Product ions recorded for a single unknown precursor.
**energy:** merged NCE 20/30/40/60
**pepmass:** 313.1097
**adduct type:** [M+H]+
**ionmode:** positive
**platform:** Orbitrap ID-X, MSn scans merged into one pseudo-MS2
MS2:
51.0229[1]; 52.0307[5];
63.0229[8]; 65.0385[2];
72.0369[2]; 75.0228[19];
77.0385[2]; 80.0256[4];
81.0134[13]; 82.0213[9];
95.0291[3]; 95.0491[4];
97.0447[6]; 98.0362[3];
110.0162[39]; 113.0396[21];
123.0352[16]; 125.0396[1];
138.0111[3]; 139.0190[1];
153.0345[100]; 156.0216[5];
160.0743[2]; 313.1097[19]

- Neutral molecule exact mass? 312.1023
- Precursor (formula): C16H14FN4O2+
- Fragment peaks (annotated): 153.0345 C8H6FO2+, 113.0396 C6H6FO+, 110.0162 C6H3FO+, 97.0447 C6H6F+, 95.0291 C6H4F+, 82.0213 C5H3F+, 81.0134 C5H2F+, 75.0228 C6H3+
- What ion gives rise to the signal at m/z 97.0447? C6H6F+
- Which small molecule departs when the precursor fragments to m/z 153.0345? C8H8N4
- Hallmark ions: 77.0385 = phenyl
- Which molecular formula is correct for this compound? C16H13FN4O2
- What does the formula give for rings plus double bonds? 12
- Key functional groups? amide; methoxy; benzene ring; aryl fluoride
- Connectivity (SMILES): [nH]1ncnc1-c1cccc(NC(=O)c2cc(F)ccc2OC)c1
